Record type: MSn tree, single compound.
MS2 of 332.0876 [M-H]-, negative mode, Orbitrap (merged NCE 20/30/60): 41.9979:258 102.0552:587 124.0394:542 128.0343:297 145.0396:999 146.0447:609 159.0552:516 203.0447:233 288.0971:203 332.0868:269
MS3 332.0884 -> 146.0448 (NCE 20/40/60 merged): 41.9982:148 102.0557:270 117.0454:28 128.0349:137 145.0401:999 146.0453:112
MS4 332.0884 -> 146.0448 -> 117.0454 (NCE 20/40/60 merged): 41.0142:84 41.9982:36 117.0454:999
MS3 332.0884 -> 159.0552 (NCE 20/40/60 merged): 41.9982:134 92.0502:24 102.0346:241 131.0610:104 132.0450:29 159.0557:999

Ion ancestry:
C15H14N3O6- -(C10H6N2O2)-> C5H8NO4-
C15H14N3O6- -(C6H7NO5)-> C9H7N2O-
Which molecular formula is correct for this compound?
C15H15N3O6
Chemical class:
Organic acids and derivatives > Carboxylic acids and derivatives > Amino acids, peptides, and analogues
Deduced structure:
O=C(O)CCC(NC(=O)Cn1cnc2ccccc2c1=O)C(=O)O
